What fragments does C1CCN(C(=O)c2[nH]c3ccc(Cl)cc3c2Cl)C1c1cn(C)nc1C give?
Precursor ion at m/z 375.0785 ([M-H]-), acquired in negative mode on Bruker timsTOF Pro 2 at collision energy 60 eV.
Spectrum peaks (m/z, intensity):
147.997 (rel. int. 0.52)(C8H3ClN-) 182.965 (rel. int. 0.61)(C8H3Cl2N-) 183.972 (rel. int. 1.00)(C8H4Cl2N-) 196.981 (rel. int. 0.04) 208.967 (rel. int. 0.10)(C9H3Cl2N2-)
375.082 (rel. int. 0.02)
CCS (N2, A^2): 194.9
